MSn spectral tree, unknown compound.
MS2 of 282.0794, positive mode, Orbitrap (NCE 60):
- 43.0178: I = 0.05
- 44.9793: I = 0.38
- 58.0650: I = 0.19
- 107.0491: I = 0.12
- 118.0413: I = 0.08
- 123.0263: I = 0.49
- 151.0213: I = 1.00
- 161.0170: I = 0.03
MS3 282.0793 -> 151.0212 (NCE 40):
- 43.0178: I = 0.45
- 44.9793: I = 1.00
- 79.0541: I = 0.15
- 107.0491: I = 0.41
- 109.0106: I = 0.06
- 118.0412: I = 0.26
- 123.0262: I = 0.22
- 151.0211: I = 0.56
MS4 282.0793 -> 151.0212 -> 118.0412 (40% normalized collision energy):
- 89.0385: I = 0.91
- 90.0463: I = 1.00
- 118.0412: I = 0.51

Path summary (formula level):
C13H16NO4S+ -(C5H9NO3)-> C8H7OS+ -(HS)-> C8H6O+
Which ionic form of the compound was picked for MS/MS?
[M+H]+
Elemental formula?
C13H15NO4S
Candidate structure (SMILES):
CC(C)(NC(=O)C1CSc2ccccc2O1)C(=O)O
